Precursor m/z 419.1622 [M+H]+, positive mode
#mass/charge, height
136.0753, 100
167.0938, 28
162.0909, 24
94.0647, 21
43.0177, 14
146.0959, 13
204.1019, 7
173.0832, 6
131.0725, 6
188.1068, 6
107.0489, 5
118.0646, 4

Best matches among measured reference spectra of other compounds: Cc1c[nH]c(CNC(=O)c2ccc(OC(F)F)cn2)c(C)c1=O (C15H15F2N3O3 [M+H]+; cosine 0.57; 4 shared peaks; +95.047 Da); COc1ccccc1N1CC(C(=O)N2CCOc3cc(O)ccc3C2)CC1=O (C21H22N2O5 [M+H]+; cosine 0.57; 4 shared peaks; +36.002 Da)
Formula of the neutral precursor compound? C21H26N2O5S
Major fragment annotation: 167.0938 C9H13NO2+, 162.0909 C10H12NO+, 136.0753 C8H10NO+
Annotation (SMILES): CC(=O)N1CCc2ccc(S(=O)(=O)N3CCOCC3c3ccc(C)o3)cc2CC1
Instrument: Orbitrap ID-X
CE: NCE 60%
